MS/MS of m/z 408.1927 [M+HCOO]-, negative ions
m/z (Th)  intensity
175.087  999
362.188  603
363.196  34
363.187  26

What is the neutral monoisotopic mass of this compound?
363.1947
Which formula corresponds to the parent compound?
C22H25N3O2
What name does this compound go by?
N-{[1-(2-methylphenyl)cyclopropyl]methyl}-3-oxo-2-phenylpiperazine-1-carboxamide
Which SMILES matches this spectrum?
Cc1ccccc1C1(CNC(=O)N2CCNC(=O)C2c2ccccc2)CC1
Instrument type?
Bruker timsTOF Pro 2
Energy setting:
stepped 20/40/60 eV
Collision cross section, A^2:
200.3
